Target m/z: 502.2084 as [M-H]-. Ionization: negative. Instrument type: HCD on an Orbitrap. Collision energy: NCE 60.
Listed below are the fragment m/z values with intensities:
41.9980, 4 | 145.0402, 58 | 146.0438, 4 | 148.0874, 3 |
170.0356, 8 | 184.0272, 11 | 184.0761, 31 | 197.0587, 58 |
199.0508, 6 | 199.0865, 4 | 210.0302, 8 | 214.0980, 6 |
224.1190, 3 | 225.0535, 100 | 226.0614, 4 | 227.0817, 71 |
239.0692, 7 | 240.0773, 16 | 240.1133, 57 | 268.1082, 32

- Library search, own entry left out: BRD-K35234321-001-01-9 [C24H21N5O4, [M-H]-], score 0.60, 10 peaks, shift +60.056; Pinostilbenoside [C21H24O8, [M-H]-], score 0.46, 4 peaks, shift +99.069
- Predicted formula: C27H29N5O5
- Identify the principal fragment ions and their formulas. 268.1082 C15H14N3O2-; 240.1133 C14H14N3O-; 227.0817 C13H11N2O2-; 184.0761 C12H10NO-; 145.0402 C8H5N2O-
- What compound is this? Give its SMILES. CC(C)C1(O)NC(=O)C(CC2(O)c3ccccc3N3C(=O)C(C)(C)NC32)n2c1nc1ccccc1c2=O
- Library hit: Scequinadoline I
- Where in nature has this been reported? Pseudallescheria boydii
